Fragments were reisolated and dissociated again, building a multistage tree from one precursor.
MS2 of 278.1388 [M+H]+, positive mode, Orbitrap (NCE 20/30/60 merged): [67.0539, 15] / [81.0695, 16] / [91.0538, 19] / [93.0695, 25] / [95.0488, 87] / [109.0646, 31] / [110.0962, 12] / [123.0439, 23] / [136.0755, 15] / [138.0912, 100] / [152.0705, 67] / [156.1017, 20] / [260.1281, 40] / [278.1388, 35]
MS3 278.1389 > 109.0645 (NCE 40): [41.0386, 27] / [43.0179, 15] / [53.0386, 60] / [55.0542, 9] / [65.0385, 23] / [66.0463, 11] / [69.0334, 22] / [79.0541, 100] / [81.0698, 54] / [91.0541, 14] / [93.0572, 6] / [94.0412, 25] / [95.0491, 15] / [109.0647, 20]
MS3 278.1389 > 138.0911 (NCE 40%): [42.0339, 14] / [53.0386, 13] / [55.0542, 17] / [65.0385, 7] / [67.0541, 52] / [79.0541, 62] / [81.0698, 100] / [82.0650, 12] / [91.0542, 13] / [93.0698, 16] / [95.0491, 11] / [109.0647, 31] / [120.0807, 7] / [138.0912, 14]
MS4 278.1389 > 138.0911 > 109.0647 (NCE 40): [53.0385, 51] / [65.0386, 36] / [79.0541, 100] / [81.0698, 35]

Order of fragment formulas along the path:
C15H20NO4+ -(C8H11NO3)-> C7H9O+
C15H20NO4+ -(C7H8O3)-> C8H12NO+ -(CH3N)-> C7H9O+
Q: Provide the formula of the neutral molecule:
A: C15H19NO4
Q: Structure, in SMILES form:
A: Cc1ccc(CC(=O)N2CCC3(CC2)CC3C(=O)O)o1
